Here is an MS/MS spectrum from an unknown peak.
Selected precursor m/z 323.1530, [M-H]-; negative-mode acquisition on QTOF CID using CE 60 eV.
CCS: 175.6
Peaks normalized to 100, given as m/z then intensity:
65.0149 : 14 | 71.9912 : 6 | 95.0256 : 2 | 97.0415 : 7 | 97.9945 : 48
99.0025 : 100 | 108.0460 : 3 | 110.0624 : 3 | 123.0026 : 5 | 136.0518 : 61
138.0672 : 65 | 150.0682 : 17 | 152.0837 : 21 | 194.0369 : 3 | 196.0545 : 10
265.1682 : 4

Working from [M-H]-: M = 323.1530 + 1.0073 = 324.1603 Da.
Formula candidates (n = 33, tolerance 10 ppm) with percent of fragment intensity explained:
C17H25ClN2O2 -0.6 ppm, 98%
C13H26FN2O4P -3.5 ppm, 98%
C9H22FN8O2P +4.7 ppm, 98%
C15H24N4O2S -5.3 ppm, 99%
Candidates C15H24N4O2S and C17H25ClN2O2 share identical fragment coverage; final call C15H24N4O2S (-5.3 ppm, RDBE 6).
MS2 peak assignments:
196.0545 C8H10N3OS-, loss of C7H13NO
152.0837 C7H10N3O-, loss of C8H13NOS
150.0682 C7H8N3O-, loss of C8H15NOS
138.0672 C6H8N3O-, loss of C9H15NOS
123.0026 C5H3N2S-, loss of C10H20N2O2
99.0025 C3H3N2S-, loss of C12H20N2O2
97.9945 C3H2N2S-, loss of C12H21N2O2
97.0415 C4H5N2O-, loss of C11H18N2OS
65.0149 C3HN2-, loss of C12H22N2O2S
Which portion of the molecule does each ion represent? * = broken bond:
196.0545 *N1CCCC1C(=O)Nc1nccs1
99.0025 *Nc1nccs1
97.9945 *Nc1nccs1
Confirmed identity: 1-{[(2-methylbutan-2-yl)carbamoyl]methyl}-N-(1,3-thiazol-2-yl)pyrrolidine-2-carboxamide, C15H24N4O2S, CCC(C)(C)NC(=O)CN1CCCC1C(=O)Nc1nccs1
